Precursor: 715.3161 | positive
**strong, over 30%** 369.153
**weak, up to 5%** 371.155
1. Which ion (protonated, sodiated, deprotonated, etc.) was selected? [2M+Na]+
2. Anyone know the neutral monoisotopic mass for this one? 346.1641
3. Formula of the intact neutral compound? C17H22N4O4
4. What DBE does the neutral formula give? 9
5. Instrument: Bruker timsTOF Pro 2
6. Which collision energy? 40 eV
7. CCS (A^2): 252.0
